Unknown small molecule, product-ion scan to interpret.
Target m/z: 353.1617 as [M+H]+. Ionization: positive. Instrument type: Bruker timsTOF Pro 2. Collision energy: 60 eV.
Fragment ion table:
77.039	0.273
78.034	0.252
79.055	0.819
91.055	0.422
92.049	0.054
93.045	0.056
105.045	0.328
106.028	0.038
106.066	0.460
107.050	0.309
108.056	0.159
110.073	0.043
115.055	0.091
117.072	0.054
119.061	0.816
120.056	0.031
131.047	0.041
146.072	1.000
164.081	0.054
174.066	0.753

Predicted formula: C19H20N4O3
In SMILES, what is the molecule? Cc1cc2ncc(C(=O)NC(c3ccccc3)C(C)C(=O)O)c(C)n2n1
Identity: 3-({2,7-dimethylpyrazolo[1,5-a]pyrimidin-6-yl}formamido)-2-methyl-3-phenylpropanoic acid
